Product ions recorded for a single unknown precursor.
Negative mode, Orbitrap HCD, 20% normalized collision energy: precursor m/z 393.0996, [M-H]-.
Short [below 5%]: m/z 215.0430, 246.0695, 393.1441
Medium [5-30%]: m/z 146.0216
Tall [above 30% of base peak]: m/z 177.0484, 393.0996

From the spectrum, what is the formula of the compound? C18H17F3N4OS. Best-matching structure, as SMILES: Cc1nn(CCNC(=O)c2ccc(C(F)(F)F)nc2)c(C)c1-c1ccsc1.
